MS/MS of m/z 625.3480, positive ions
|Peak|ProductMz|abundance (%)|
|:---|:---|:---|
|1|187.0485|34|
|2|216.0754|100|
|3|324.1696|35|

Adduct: [2M+Na]+
Based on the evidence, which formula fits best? C17H23N3O2
Precursor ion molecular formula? C34H46N6NaO4+
Fragment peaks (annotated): 216.0754 C9H11N3NaO2+; 187.0485 C8H8N2NaO2+
Proposed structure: Cc1nn(C)c(=O)c(C(=O)N2CC(C3CC3)C2C2CC2)c1C
Instrument: Bruker timsTOF Pro 2
CE: 60 eV
Collision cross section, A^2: 251.8
